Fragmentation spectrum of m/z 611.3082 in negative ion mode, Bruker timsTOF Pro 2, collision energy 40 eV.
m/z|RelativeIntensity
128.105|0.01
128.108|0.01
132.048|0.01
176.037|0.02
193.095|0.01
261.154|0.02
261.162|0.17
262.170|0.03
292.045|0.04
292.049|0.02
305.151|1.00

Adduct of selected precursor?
[2M-H]-
Uncharged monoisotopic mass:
306.1580
So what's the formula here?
C16H22N2O4
Identify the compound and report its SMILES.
CCCC1CN(C(=O)NCc2ccc(C(=O)O)cc2)CCO1
